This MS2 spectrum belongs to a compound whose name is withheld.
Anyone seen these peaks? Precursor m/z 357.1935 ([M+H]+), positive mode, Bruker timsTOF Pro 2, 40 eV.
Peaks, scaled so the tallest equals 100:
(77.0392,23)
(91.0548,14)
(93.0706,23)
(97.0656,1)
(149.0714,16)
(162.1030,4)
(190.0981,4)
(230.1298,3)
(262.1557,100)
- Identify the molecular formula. C19H24N4O3
- Elucidated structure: CCc1nnc(C)cc1C(=O)N1CC(OC)CC1COc1cccnc1
- Exam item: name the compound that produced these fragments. 3-ethyl-4-[(2S,4R)-4-methoxy-2-[(pyridin-3-yloxy)methyl]pyrrolidine-1-carbonyl]-6-methylpyridazine
